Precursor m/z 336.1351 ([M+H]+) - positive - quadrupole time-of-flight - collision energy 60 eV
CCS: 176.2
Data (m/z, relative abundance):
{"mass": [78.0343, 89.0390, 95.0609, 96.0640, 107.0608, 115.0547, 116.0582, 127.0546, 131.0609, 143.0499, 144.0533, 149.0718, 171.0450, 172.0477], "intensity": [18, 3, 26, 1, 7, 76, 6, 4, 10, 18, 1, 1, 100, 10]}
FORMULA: C19H17N3O3
NAME: 3-[(3-phenylfuran-2-yl)formamido]-N-(pyridin-2-yl)propanamide
SMILES: O=C(CCNC(=O)c1occc1-c1ccccc1)Nc1ccccn1
